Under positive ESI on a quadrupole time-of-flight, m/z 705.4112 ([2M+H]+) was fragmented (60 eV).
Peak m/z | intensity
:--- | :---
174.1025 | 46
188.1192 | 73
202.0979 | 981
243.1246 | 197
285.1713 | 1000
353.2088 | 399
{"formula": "C19H24N6O", "precursor_ion": "C38H49N12O2+", "groups": "amide, pyridine, piperidine, imidazole, pyrazole", "smiles": "Cc1cc(C(=O)N2CCCC(n3ccnc3)C2)c2cnn(C(C)C)c2n1", "name": "3-(1H-imidazol-1-yl)-1-[6-methyl-1-(propan-2-yl)-1H-pyrazolo[3,4-b]pyridine-4-carbonyl]piperidine"}
